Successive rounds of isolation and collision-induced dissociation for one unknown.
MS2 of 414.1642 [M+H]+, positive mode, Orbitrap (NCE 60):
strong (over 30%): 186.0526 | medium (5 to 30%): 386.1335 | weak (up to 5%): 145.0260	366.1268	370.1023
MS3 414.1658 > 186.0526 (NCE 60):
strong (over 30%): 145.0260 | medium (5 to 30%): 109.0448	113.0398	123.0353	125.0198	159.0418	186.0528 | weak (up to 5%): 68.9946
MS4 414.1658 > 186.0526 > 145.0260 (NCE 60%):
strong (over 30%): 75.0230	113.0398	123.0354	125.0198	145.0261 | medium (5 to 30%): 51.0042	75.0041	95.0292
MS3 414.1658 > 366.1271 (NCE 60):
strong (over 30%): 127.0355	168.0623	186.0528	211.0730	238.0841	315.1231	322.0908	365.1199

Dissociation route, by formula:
C20H19F3N7+ -(C2H5F)-> C18H14F2N7+
Q: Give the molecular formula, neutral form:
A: C20H18F3N7
Q: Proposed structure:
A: Cn1ncc(-c2nn(C)c3ncnc(N4CCC4)c23)c1-c1ccc(C(F)(F)F)cc1
